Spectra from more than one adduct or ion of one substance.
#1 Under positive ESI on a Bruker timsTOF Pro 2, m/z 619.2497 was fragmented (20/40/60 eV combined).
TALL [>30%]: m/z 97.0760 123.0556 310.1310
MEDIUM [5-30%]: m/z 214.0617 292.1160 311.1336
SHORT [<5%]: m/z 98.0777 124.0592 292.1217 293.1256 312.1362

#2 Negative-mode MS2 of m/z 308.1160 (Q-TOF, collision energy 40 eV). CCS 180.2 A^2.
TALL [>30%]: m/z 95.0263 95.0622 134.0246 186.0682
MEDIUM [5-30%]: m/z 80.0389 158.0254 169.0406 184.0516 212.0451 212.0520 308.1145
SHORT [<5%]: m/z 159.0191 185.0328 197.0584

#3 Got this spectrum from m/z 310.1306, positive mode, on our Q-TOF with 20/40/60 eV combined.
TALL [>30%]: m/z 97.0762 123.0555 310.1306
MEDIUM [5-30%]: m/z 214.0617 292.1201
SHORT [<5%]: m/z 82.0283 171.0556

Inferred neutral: 309.1212 from 619.2497 as [2M+H]+, 309.1233 from 308.1160 as [M-H]-, 309.1233 from 310.1306 as [M+H]+
{"formula": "C16H15N5O2", "fragments": "from the [M-H]- precursor, 186.0682 C10H8N3O-; 184.0516 C10H6N3O-; 134.0246 C7H4NO2-; 95.0622 C5H7N2-; 95.0263 C4H3N2O-", "smiles": "Cc1nn(C)cc1C(=O)Nc1cccc(Oc2cccnn2)c1"}
